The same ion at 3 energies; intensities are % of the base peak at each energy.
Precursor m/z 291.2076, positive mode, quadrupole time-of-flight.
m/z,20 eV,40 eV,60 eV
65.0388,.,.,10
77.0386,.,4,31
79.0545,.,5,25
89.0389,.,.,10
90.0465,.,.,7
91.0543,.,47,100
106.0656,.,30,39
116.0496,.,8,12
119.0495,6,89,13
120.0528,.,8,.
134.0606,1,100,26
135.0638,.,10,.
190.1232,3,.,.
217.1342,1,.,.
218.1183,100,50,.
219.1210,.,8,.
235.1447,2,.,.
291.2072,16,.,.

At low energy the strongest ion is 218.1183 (C13H16NO2+), but at high energy 91.0543 (C7H7+) outgrows it.
adduct	[M+H]+
fragments	218.1183 C13H16NO2+; 134.0606 C8H8NO+; 119.0495 C8H7O+; 116.0496 C8H6N+; 106.0656 C7H8N+; 91.0543 C7H7+; 89.0389 C7H5+; 79.0545 C6H7+
formula	C17H26N2O2
smiles	CCC(C)NC(=O)c1cccc(CNC(=O)CC(C)C)c1
